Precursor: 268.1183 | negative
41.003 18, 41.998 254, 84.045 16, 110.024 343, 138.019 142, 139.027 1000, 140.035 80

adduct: [M-H]-
formula: C13H19NO5
fragments: 140.035 C6H6NO3-; 139.027 C6H5NO3-; 138.019 C6H4NO3-; 110.024 C5H4NO2-; 41.998 CNO-
diagnostic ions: 41.998 = cyanate
smiles: COC(O)(CC(C)C)C1Oc2cc(C)[nH]c(=O)c2O1
instrument: Orbitrap ID-X
collision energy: 60% (normalized)
